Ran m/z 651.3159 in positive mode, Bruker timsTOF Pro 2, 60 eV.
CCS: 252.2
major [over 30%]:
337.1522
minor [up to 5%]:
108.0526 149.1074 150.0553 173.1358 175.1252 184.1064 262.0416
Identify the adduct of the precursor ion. [2M+Na]+. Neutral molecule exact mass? 314.1630. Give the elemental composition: C18H22N2O3. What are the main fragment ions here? 337.1522 C18H22N2NaO3+. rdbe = 9. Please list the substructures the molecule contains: amide, benzene ring, morpholine. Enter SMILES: c1(C(C)C)ocnc1C(=O)N1CC(C)OCC1c1ccccc1.
